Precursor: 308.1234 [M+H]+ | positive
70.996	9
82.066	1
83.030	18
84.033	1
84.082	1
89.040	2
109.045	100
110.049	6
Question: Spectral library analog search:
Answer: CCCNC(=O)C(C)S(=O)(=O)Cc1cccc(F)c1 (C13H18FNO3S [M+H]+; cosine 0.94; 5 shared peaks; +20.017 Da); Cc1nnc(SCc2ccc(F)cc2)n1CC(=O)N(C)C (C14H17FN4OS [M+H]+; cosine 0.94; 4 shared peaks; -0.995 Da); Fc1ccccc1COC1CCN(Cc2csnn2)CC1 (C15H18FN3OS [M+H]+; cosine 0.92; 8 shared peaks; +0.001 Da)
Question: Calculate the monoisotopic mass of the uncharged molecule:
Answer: 307.1155
Question: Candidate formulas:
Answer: C15H18FN3OS (+2.2 ppm), C10H13N9O3 (+6.5 ppm), C17H16F3NO (-7.4 ppm), C12H22NO6P (-7.7 ppm); 37 CHNOPSFCl formulas within 10 ppm
Question: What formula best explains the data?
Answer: C15H18FN3OS
Question: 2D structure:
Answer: Fc1ccc(COC2CCN(Cc3csnn3)CC2)cc1
Question: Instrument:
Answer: Bruker timsTOF Pro 2
Question: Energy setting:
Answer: 60 eV
Question: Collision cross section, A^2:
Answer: 174.4
